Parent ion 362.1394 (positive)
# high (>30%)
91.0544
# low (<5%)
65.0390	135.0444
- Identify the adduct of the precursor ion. [M+H]+
- Candidate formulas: C11H22ClF2N5O4 (-2.0 ppm), C22H19NO4 (+2.0 ppm), C13H18F3N7S (+6.9 ppm), C9H19ClF3N9O (-8.8 ppm); 85 CHNOPSFCl formulas within 10 ppm
- What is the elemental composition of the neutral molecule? C22H19NO4
- Key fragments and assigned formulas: 91.0544 C7H7+, 65.0390 C5H5+
- Assigned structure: O=C(Nc1ccc(OCc2ccccc2)cc1)C1COc2ccccc2O1
- Instrument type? Bruker timsTOF Pro 2
- Which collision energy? 60 eV
- CCS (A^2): 192.2
